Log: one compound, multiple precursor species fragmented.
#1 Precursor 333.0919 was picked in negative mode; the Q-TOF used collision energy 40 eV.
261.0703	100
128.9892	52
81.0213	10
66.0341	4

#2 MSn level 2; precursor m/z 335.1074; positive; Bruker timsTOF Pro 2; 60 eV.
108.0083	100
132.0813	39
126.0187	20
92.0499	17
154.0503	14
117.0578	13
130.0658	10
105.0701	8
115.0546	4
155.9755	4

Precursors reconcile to 334.0992 from 333.0919 as [M-H]-; 334.1001 from 335.1074 as [M+H]+.
Formula	C16H18N2O4S
Fragments	from the [M+H]+ precursor, 132.0813 C9H10N+; 130.0658 C9H8N+; 117.0578 C8H7N+; 108.0083 C5H2NO2+; 92.0499 C6H6N+
Smiles	CCn1cc(S(=O)(=O)N2CCc3ccccc3C2)cc1C(=O)O
